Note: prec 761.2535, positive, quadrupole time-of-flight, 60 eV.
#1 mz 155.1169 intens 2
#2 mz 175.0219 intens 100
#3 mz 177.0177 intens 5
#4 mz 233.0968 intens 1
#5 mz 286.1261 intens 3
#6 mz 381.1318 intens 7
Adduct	[2M+H]+
Formula	C18H24N2O3S2
Rdbe	8
Groups	amide, sulfonamide, benzene ring, piperidine, thiophene
Smiles	Cc1ccc2sc(C(=O)N3CCCCC3CCNS(C)(=O)=O)cc2c1
